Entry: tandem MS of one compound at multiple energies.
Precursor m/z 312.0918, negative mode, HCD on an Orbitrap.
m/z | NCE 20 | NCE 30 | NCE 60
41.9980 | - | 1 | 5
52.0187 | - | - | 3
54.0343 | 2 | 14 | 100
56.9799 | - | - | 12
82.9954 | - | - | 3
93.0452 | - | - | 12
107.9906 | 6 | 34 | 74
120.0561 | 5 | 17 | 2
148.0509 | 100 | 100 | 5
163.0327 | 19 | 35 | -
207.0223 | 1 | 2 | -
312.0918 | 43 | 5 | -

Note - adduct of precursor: [M-H]-
MS2 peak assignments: 163.0327 C8H7N2S-, 148.0509 C7H6N3O-, 120.0561 C6H6N3-, 93.0452 C5H5N2-
Predicted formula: C15H15N5OS
Annotated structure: Cc1cc(CNC(=O)c2cc(-c3cccs3)nn2C)ncn1
